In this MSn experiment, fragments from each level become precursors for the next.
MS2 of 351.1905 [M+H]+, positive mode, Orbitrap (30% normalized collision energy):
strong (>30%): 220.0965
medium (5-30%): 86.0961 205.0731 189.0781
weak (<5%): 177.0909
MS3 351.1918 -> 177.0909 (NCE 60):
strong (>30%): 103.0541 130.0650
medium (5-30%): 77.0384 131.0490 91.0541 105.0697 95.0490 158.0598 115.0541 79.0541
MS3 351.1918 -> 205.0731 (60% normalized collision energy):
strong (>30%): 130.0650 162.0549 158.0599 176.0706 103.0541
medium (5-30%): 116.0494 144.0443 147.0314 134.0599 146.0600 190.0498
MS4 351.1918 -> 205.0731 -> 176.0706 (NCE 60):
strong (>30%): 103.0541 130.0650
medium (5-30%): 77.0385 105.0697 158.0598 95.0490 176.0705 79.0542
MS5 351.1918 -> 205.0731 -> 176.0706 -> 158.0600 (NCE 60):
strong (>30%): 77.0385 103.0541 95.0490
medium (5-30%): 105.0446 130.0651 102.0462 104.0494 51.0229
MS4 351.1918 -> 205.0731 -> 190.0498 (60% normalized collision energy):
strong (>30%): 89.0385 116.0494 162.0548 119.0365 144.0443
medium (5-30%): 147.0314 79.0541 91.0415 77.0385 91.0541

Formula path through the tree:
C18H27N2O5+ -(C7H14N2O3)-> C11H13O2+
C18H27N2O5+ -(C7H16NO2)-> C11H11NO3+ -(CHO)-> C10H10NO2+ -(H2O)-> C10H8NO+
C18H27N2O5+ -(C7H16NO2)-> C11H11NO3+ -(CH3)-> C10H8NO3+
formula	C18H26N2O5
smiles	COc1cc2c(cc1OC)CN(C(=O)NC(CC(C)C)C(=O)O)CC2
